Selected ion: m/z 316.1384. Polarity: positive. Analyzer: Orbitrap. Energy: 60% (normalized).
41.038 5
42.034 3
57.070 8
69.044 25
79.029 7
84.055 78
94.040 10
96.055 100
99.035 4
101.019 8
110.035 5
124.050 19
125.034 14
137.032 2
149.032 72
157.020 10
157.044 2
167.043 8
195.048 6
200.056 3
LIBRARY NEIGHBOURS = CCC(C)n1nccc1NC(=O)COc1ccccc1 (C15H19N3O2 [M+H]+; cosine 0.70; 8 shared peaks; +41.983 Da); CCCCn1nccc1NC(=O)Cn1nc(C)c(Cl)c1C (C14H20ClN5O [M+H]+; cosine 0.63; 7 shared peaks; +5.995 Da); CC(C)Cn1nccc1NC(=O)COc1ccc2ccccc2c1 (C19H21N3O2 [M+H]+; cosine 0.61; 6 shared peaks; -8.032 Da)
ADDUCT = [M+H]+
FORMULA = C13H16F3N5O
PRECURSOR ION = C13H17F3N5O+
FRAGMENTS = 149.032 C5H4F3N2+; 96.055 C4H6N3+; 84.055 C3H6N3+
SMILES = CCCCn1nccc1NC(=O)Cn1ccc(C(F)(F)F)n1
